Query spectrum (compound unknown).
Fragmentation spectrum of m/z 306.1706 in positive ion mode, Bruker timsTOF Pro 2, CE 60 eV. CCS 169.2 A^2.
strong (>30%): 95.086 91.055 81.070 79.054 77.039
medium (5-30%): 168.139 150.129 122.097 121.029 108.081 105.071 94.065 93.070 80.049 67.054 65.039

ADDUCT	[M+H]+
FORMULA	C17H23NO4
NAME	rac-2-{2-[(3aR,5R,7aS)-5-hydroxy-octahydro-1H-isoindol-2-yl]ethoxy}benzoic acid
SMILES	O=C(O)c1ccccc1OCCN1CC2CCC(O)CC2C1
